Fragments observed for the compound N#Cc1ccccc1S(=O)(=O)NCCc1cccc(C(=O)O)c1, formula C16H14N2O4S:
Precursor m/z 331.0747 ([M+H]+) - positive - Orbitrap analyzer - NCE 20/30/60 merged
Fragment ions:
peak_list:
  331.0747: 358  # C16H15N2O4S+
  184.0065: 71
  183.0224: 527  # C7H7N2O2S+
  149.0597: 976  # C9H9O2+
  131.0491: 999  # C9H7O+
  130.0398: 115
  121.0647: 47  # C8H9O+
  120.0443: 69
  105.0697: 575  # C8H9+
  103.0540: 843  # C8H7+
  95.0489: 150  # C6H7O+
  79.0540: 282  # C6H7+
  77.0384: 33  # C6H5+
